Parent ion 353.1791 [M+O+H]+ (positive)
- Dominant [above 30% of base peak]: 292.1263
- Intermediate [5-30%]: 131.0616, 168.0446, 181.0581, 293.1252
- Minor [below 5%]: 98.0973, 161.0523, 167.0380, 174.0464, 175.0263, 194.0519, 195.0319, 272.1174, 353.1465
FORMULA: C17H22F2N4O
PRECURSOR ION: C17H23F2N4O2+
FRAGMENTS: 292.1263 C15H16F2N3O+, 272.1174 C15H15FN3O+
SMILES: CN(C)CC1CCCCN1C(=O)c1cccc2[nH]c(C(F)F)nc12
INSTRUMENT: Bruker timsTOF Pro 2
COLLISION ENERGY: 20/40/60 eV combined
CCS: 184.3
